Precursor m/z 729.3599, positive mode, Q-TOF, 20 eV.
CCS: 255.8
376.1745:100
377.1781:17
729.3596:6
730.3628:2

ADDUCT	[2M+Na]+
FORMULA	C19H23N5O2
FRAGMENTS	376.1745 C19H23N5NaO2+
